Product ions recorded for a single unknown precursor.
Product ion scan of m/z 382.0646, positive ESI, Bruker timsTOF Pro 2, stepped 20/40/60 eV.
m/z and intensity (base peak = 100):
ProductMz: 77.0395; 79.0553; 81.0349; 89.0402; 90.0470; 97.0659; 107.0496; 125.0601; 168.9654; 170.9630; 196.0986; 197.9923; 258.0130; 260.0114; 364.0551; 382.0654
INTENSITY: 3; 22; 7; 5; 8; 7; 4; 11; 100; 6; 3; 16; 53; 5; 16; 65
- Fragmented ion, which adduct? [M+H]+
- Candidate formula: C17H20BrNO4
- Annotated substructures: carboxylic acid; amide; benzene ring; aryl bromide
- Compound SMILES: O=C(O)CCN(Cc1cccc(Br)c1)C(=O)C1CC2CCC1O2
- Name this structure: rac-3-{N-[(3-bromophenyl)methyl]-1-[(1R,2S,4S)-7-oxabicyclo[2.2.1]heptan-2-yl]formamido}propanoic acid
